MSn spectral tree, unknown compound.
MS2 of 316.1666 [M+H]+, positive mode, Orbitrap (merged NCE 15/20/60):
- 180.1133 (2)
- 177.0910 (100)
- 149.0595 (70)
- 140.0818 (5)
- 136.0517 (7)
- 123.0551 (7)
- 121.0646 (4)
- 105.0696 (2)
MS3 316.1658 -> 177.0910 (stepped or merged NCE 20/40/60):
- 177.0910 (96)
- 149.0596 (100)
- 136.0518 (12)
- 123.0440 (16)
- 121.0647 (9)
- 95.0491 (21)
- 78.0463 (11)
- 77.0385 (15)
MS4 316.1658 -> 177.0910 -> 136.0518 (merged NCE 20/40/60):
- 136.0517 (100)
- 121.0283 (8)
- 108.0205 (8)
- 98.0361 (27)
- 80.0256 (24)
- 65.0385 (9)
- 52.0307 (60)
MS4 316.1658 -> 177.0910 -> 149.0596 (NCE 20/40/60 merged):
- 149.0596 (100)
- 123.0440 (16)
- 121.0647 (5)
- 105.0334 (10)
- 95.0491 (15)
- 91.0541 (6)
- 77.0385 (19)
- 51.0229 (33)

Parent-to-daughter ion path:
C17H22N3O3+ -(C6H9N3O)-> C11H13O2+ -(C3H5)-> C8H8O2+
C17H22N3O3+ -(C6H9N3O)-> C11H13O2+ -(C2H4)-> C9H9O2+
formula: C17H21N3O3
smiles: CCC(NC(=O)c1cnn(C)c1C)c1ccc2c(c1)OCCO2
